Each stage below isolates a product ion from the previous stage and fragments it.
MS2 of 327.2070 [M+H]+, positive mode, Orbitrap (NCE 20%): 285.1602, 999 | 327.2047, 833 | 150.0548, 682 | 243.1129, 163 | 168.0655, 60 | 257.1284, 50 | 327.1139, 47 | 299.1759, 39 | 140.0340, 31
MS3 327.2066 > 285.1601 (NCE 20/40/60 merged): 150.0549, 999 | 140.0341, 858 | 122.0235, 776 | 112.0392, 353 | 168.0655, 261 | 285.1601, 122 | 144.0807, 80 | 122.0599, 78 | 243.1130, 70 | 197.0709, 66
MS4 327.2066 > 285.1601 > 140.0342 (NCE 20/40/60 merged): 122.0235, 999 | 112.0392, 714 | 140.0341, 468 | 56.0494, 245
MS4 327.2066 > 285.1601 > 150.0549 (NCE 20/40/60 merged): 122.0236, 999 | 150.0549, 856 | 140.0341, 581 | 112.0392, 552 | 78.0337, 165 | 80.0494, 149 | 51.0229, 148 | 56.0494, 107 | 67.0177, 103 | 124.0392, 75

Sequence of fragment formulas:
C20H27N2O2+ -(C3H6)-> C17H21N2O2+ -(C9H13N)-> C8H8NO2+
1. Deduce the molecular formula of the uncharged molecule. C20H26N2O2
2. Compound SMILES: CCOc1ncccc1C(=O)Nc1c(C(C)C)cccc1C(C)C
